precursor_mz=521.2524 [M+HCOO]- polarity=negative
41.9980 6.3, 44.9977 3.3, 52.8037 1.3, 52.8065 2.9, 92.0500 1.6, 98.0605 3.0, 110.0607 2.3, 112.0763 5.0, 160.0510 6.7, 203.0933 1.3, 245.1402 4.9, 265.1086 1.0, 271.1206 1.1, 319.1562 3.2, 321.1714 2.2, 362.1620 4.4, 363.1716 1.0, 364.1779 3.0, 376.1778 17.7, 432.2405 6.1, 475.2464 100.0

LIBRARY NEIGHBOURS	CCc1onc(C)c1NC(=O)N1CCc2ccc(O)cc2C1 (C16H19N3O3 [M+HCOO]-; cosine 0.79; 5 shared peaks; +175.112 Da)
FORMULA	C26H32N6O3
FRAGMENTS	475.2464 C26H31N6O3-; 376.1778 C21H22N5O2-; 160.0510 C8H6N3O-
DIAGNOSTIC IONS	41.9980 = cyanate
GROUPS	amide; aniline nitrogen; benzene ring; pyridine; piperidine; piperazine
SMILES	c1nc(N2CCN(C(=O)C3CC3)CC2)ccc1NC(=O)c1ccc(N2CCCC(C(N)=O)C2)cc1
INSTRUMENT	Orbitrap ID-X, MSn scans merged into one pseudo-MS2
COLLISION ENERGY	NCE 15/20/40/60 merged
